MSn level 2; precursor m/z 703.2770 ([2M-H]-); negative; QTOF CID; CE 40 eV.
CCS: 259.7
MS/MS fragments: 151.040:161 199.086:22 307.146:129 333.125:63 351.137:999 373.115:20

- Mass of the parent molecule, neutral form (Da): 352.1423
- Which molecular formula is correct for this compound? C20H20N2O4
- Main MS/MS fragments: 351.137 C20H19N2O4-, 333.125 C20H17N2O3-, 307.146 C19H19N2O2-, 151.040 C8H7O3-
- Which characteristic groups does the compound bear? carboxylic acid, amide, benzene ring, pyridine
- Structure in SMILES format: Cc1cc(NC(=O)C2CC=CCC2C(=O)O)ccc1Oc1cccnc1
